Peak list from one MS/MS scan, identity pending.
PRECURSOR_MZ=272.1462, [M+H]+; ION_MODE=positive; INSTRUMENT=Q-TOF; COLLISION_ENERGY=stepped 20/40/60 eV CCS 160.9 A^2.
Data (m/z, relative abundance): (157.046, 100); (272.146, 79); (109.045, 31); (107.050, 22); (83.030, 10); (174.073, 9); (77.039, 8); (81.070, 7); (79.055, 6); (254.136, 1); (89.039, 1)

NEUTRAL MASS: 271.1384
PRECURSOR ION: C14H20F2NO2+
FRAGMENTS: 157.046 C8H7F2O+, 109.045 C7H6F+, 107.050 C7H7O+
DIAGNOSTIC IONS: 77.039 = phenyl
FORMULA: C14H19F2NO2
RDBE: 5
GROUPS: alcohol, secondary amine, benzene ring
SMILES: OCC1CCC(NCc2cccc(OC(F)F)c2)C1
